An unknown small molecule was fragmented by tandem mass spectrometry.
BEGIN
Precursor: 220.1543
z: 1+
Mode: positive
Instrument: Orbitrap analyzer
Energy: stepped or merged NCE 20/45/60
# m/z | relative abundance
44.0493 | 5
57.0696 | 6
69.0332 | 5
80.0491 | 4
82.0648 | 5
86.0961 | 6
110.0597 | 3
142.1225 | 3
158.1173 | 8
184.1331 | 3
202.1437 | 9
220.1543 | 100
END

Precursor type [M+H]+; M(neutral) = 220.1543 - 1.0073 = 219.1470 Da.
Formula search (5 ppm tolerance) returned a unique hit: C10H21NO4 [-0.2 ppm; RDBE 1].
Reading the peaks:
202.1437 C10H20NO3+, loss of water (H2O)
158.1173 C8H16NO2+, loss of C2H6O2
86.0961 C5H12N+, loss of C5H10O4
57.0696 C4H9+, loss of C6H13NO4; butyl cation
44.0493 C2H6N+, loss of C8H16O4
Substructures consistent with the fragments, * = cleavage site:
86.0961 *CN(*)CCCC
57.0696 *CCCC
Record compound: Miglustat [C10H21NO4] CCCCN1CC(O)C(O)C(O)C1CO
Superclass/class: Organoheterocyclic compounds / Piperidines
